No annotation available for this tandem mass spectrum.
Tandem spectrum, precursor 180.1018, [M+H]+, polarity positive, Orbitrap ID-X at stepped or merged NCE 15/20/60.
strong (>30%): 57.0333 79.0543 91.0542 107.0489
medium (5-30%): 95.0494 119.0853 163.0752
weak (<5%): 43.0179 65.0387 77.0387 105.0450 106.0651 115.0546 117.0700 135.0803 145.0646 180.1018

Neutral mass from [M+H]+: 180.1018 - 1.0073 = 179.0945 Da.
5 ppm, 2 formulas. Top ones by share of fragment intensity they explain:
C10H13NO2 -0.6 ppm, 98%
C5H14ClN5 +4.2 ppm, 0%
Result: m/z 79.0543 explained (C6H7+, C10H13NO2); not explained (C5H14ClN5).
The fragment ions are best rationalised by C10H13NO2 (delta -0.6 ppm, RDBE 5).
Fragment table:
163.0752 C10H11O2+, loss of ammonia (H3N)
119.0853 C9H11+, loss of CH3NO2
91.0542 C7H7+, loss of C3H7NO2; benzyl/tropylium
79.0543 C6H7+, loss of C4H7NO2
57.0333 C3H5O+, loss of C7H9NO
Observed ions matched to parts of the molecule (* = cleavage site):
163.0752 *C(c1ccccc1)C(C)C(=O)O
119.0853 *C(C)C(*)c1ccccc1
91.0542 *C(*)c1ccccc1
79.0543 *c1ccccc1
Record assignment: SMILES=c1cccc(C(N)C(C)C(=O)O)c1; formula=C10H13NO2
